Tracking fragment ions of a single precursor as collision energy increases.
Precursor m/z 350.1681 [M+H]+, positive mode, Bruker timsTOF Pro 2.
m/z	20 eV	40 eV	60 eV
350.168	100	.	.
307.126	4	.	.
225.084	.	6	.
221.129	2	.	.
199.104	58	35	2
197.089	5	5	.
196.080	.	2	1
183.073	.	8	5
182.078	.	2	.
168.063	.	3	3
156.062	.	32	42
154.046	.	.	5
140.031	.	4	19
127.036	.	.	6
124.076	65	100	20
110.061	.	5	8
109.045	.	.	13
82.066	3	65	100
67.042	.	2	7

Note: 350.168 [C18H22F2N3O2+] is the top peak at low CE, replaced by 82.066 [C5H8N+] once the energy is high.
formula: C18H21F2N3O2
name: 1-[4-(2,5-difluorophenyl)piperazin-1-yl]-2-(3,5-dimethyl-1,2-oxazol-4-yl)propan-1-one
smiles: Cc1noc(C)c1C(C)C(=O)N1CCN(c2cc(F)ccc2F)CC1
